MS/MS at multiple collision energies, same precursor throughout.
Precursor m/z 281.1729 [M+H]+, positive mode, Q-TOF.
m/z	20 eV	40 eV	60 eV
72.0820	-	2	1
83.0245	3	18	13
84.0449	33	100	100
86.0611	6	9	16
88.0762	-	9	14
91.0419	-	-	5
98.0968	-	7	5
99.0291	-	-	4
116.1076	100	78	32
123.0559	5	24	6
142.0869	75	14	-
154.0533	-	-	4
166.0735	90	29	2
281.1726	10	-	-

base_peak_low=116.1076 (C6H14NO+); base_peak_high=84.0449 (C4H6NO+)
Which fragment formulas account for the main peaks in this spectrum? 166.0735 C6H8N5O+, 142.0869 C7H12NO2+, 123.0559 C6H7N2O+, 116.1076 C6H14NO+, 88.0762 C4H10NO+, 86.0611 C4H8NO+, 84.0449 C4H6NO+, 83.0245 C3H3N2O+. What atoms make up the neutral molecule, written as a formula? C12H20N6O2. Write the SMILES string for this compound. CC1COCCCN1C(=O)NCc1nnnn1C1CC1.
